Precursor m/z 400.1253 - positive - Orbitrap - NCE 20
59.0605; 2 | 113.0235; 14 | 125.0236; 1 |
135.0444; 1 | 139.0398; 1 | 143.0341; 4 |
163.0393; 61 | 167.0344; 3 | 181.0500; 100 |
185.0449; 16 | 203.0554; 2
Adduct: [M+NH4]+
If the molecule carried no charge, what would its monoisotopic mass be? 382.0900
Candidate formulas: C13H17F3N4O4S (-2.1 ppm), C13H20ClF5N2OS (+2.5 ppm), C11H11F5N8O2 (-2.7 ppm), C17H18O10 (+3.9 ppm), C12H24F2O7S2 (-4.4 ppm); 85 CHNOPSFCl formulas within 5 ppm
MolecularFormula: C17H18O10
Which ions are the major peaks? 185.0449 C8H9O5+, 181.0500 C9H9O4+, 163.0393 C9H7O3+
What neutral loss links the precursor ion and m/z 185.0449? C9H13NO5
Which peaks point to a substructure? 163.0393 = caffeoyl acylium
Structure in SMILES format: O=C(C=Cc1ccc(O)c(O)c1)OC1C(O)C=C(C(=O)O)OC1C(O)CO
